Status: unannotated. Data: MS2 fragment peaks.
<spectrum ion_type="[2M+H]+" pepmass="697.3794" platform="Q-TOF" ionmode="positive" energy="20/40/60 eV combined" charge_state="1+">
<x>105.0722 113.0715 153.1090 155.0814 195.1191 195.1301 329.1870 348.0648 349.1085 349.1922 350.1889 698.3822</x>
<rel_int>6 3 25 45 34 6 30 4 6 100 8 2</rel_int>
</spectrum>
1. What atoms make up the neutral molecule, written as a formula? C19H25FN2O3
2. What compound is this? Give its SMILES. O=C1CC(N(C(=O)CC23CC4CC(CC(F)(C4)C2)C3)C2CC2)C(=O)N1
3. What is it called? N-cyclopropyl-N-(2,5-dioxopyrrolidin-3-yl)-2-(3-fluoroadamantan-1-yl)acetamide
